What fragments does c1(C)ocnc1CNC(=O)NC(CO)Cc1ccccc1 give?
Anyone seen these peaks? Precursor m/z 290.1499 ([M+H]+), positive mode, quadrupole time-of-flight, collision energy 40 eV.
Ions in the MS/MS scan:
96.0453:100[C5H6NO+] 91.0551:19[C7H7+] 117.0707:8[C9H9+] 113.0717:5[C5H9N2O+] 69.0349:3
CCS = 165.3
